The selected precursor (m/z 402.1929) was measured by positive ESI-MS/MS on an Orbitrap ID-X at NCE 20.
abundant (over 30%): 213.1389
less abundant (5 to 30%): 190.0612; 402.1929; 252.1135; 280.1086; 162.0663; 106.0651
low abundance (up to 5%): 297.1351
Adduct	[M+H]+
Formula	C23H23N5O2
Smiles	C(=O)(Cc1c(C)nc2cc[nH]n2c1=O)N(Cc1ccccc1)C(C)c1ccccn1
